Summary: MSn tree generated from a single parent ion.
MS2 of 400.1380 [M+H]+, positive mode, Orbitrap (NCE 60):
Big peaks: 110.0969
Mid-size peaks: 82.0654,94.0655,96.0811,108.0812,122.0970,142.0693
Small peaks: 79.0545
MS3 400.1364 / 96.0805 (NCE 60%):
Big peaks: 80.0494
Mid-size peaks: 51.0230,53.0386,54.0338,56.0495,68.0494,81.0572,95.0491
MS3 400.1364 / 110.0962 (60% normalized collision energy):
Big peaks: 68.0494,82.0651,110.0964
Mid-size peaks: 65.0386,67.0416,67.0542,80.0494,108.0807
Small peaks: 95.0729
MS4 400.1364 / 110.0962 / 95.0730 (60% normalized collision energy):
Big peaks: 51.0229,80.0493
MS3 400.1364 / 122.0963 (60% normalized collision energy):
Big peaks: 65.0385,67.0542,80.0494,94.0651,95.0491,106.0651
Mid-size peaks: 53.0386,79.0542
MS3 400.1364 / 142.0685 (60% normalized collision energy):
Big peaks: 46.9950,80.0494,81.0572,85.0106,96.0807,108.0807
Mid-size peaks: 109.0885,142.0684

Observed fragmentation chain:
C17H26N3O4S2+, minus C11H16N2O4S2 gives C6H10N+
C17H26N3O4S2+, minus C10H14N2O4S2 gives C7H12N+, minus CH3 gives C6H9N+
C17H26N3O4S2+, minus C9H14N2O4S2 gives C8H12N+
C17H26N3O4S2+, minus C10H14N2O4S gives C7H12NS+
Proposed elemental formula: C17H25N3O4S2. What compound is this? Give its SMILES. CCNS(=O)(=O)c1ccc(C(=O)N=S2(=O)CCCC3(CCCN3)C2)cc1.
